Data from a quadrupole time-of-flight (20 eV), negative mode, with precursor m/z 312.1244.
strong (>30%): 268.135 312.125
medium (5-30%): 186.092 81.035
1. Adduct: [M-H]-
2. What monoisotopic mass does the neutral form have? 313.1314
3. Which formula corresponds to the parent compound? C18H19NO4
4. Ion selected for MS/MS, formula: C18H18NO4-
5. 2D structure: Cc1ccc(C(=O)N2CCC(c3ccccc3C(=O)O)CC2)o1
6. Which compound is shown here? 2-[1-(5-methylfuran-2-carbonyl)piperidin-4-yl]benzoic acid
